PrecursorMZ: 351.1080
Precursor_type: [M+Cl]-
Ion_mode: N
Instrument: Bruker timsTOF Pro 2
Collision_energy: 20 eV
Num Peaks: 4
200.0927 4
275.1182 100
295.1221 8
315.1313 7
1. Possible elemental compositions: C11H15F3N8 (+4.5 ppm), C10H25FN4O2S2 (-5.4 ppm), C16H23F2O2P (-5.6 ppm); 44 CHNOPSFCl formulas within 10 ppm
2. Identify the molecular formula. C11H15F3N8
3. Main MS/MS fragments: 315.1313 C11H14F3N8-; 295.1221 C11H13F2N8-; 275.1182 C11H12FN8-
4. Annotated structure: c1nc(C2CCCCN2Cc2nnnn2CC(F)(F)F)n[nH]1
